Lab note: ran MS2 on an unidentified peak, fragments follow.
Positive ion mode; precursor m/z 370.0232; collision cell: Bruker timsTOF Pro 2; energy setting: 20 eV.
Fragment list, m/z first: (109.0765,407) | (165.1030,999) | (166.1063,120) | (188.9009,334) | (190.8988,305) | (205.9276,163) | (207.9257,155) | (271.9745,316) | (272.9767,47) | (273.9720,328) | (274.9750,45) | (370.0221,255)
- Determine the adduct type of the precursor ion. [M+H]+
- What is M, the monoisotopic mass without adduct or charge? 369.0147
- Assign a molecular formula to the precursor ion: C14H17BrN3O2S+
- What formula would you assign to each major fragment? 188.9009 C5H2BrOS+; 165.1030 C9H13N2O+; 109.0765 C6H9N2+
- Write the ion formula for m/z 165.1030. C9H13N2O+
- What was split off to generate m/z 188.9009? C9H15N3O
- Based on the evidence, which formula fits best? C14H16BrN3O2S
- Index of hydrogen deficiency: 8
- What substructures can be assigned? amide, thiophene, aryl bromide
- Top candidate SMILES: CCc1nc(C2(NC(=O)c3csc(Br)c3)CCCC2)no1
